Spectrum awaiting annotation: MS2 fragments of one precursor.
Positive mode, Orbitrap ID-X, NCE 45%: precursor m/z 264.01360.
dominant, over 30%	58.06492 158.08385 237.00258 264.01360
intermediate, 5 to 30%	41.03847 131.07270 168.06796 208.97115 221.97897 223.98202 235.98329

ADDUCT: [M+H]+
FORMULA: C11H10BrN3
GROUPS: aniline nitrogen; benzene ring; pyrimidine; aryl bromide
SMILES: C(=C)CNc1ncnc2ccc(Br)cc12
NAME: SMER28
